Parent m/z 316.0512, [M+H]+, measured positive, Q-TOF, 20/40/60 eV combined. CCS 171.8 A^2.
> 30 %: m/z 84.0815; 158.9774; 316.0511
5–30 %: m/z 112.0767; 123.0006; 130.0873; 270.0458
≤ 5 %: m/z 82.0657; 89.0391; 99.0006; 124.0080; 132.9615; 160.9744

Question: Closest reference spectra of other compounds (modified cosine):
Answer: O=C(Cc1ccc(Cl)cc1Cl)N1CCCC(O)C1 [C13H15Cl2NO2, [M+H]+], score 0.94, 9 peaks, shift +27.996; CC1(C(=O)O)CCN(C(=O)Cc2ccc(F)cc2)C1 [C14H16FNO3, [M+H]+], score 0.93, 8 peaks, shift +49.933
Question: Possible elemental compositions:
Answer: C10H7F6N3O2 (-1.0 ppm), C9H12ClF2N3O5 (+1.8 ppm), C14H15Cl2NO3 (+3.3 ppm), C13H15ClNO4P (+3.8 ppm), C9H15Cl2F4NO2 (+7.4 ppm); 71 CHNOPSFCl formulas within 10 ppm
Question: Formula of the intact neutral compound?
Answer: C14H15Cl2NO3
Question: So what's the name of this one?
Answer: 1-[2-(3,4-dichlorophenyl)acetyl]-3-methylpyrrolidine-3-carboxylic acid
Question: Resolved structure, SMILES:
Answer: C1(C)(C(=O)O)CCN(C(=O)Cc2ccc(Cl)c(Cl)c2)C1
